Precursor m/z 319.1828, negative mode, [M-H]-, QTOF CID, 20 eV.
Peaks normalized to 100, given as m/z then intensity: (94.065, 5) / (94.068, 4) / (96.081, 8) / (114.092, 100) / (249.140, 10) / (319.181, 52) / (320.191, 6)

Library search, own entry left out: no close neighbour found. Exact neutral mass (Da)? 320.1900. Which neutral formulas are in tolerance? C18H25FN2O2 (+0.2 ppm), C15H26F2N2O3 (-3.4 ppm), C21H24N2O (+3.8 ppm), C11H22F2N8O (+5.0 ppm), C17H30ClFO2 (-5.5 ppm); 17 CHNOPSFCl formulas within 10 ppm. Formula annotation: C18H25FN2O2. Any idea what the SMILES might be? CN(CC(O)C1CC1)C(=O)NCC1(c2ccc(F)cc2)CCC1. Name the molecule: 3-(2-cyclopropyl-2-hydroxyethyl)-1-{[1-(4-fluorophenyl)cyclobutyl]methyl}-3-methylurea.
